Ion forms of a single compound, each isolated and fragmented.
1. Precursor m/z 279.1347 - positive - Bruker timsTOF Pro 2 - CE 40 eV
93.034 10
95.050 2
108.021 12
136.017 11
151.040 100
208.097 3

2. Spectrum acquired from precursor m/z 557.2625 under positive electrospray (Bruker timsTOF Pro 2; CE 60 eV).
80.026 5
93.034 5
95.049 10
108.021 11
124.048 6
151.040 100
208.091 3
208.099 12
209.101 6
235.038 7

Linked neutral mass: 278.1274 from 279.1347 as [M+H]+; 278.1276 from 557.2625 as [2M+H]+
1. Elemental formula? C14H18N2O4
2. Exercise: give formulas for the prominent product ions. from the [M+H]+ precursor, 151.040 C8H7O3+; 108.021 C6H4O2+; 93.034 C6H5O+
3. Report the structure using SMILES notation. COc1ccc(O)cc1C(=O)N1CCCNC(=O)C1C
